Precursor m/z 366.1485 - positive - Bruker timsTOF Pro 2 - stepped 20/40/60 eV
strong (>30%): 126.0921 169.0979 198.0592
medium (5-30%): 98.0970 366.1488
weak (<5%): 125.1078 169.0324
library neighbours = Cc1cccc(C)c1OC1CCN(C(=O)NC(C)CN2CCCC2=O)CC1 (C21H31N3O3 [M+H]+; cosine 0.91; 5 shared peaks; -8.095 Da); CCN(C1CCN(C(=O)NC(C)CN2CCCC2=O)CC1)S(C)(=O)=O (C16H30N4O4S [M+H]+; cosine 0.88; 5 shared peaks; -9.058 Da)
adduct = [M+H]+
candidate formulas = C17H23N3O4S (+0.8 ppm), C14H21F2N3O6 (+3.8 ppm), C11H26Cl2FN5O3 (+4.2 ppm); 82 CHNOPSFCl formulas within 10 ppm
formula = C17H23N3O4S
fragments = 198.0592 C9H12NO2S+, 169.0979 C8H13N2O2+, 169.0324 C8H9O2S+, 126.0921 C7H12NO+, 98.0970 C6H12N+
smiles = CC(CN1CCCC1=O)NC(=O)N1CCS(=O)(=O)c2ccccc2C1
